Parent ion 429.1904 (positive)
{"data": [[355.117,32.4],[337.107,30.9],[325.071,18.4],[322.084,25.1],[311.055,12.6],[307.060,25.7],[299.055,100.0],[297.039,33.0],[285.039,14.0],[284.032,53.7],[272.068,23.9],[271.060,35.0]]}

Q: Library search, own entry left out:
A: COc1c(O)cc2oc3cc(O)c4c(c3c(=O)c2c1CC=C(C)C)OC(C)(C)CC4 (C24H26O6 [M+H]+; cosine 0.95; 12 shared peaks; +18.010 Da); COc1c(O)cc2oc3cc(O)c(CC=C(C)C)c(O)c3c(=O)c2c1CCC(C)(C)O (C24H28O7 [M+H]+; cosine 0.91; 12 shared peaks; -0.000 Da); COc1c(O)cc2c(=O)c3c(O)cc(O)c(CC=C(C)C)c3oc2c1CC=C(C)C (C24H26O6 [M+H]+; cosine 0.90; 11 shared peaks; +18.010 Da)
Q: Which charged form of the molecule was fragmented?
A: [M+H]+
Q: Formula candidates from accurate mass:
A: C24H28O7 (-0.9 ppm), C12H26ClF5N8O (-1.6 ppm), C16H26FN8O3P (-4.3 ppm); 77 CHNOPSFCl formulas within 5 ppm
Q: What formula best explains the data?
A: C24H28O7
Q: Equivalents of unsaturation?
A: 11
Q: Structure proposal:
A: COc1c(O)cc2oc3cc(O)c(CCC(C)(C)O)c(O)c3c(=O)c2c1CC=C(C)C
Q: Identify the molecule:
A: Cratoxylone
Q: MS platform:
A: Orbitrap ID-X
Q: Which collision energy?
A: NCE 60%
